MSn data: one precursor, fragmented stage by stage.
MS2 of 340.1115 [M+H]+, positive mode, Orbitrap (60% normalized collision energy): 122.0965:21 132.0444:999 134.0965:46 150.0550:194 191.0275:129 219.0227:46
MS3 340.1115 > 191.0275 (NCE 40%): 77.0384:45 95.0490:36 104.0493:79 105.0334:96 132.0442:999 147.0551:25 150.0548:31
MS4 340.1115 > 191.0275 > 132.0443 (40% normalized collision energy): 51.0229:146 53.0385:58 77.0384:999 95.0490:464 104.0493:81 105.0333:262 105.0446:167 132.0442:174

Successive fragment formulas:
C18H18N3O2S+ -(C9H11NO)-> C9H7N2OS+ -(CHNS)-> C8H6NO+
1. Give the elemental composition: C18H17N3O2S
2. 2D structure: Cc1cccc(C)c1NC(=O)CSc1nc(=O)c2ccccc2[nH]1
